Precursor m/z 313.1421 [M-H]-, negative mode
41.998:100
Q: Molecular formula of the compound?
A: C15H18N6O2
Q: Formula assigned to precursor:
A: C15H17N6O2-
Q: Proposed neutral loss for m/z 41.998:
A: C14H17N5O
Q: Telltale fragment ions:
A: 41.998 = cyanate
Q: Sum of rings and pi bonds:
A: 10
Q: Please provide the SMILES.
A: NC(=O)c1ccc(C(=O)N2CCCC(Cn3ccnn3)C2)nc1
Q: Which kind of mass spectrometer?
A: Orbitrap ID-X
Q: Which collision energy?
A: NCE 60
